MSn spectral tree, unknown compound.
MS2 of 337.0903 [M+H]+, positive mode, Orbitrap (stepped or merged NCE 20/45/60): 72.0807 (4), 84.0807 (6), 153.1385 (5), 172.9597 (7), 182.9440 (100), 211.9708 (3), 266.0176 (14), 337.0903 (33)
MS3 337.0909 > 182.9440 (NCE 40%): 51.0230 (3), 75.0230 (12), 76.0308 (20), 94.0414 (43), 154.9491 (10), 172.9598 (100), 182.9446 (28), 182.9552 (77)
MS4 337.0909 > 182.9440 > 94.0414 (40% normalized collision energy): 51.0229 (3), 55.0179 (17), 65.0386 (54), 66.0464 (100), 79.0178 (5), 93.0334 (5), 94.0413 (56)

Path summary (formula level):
C16H22BrN2O+ -(C9H18N2)-> C7H4BrO+
{"formula": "C16H21BrN2O", "smiles": "c1(C(=O)N2CCC(N3CCCC3)CC2)cccc(Br)c1"}
